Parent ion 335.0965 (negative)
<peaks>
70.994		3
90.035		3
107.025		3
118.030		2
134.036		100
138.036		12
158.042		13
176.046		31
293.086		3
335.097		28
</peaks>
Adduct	[M-H]-
Neutral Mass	336.1034
Formula	C15H14F2N4O3
Fragments	176.046 C8H6N3O2-, 158.042 C7H6F2NO-, 138.036 C7H5FNO-, 134.036 C6H4N3O-
Smiles	CC(=O)Nc1cccnc1NC(=O)c1oc(C2CC2)nc1C(F)F
Instrument	Bruker timsTOF Pro 2
Collision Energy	20/40/60 eV combined
Ccs	179.4
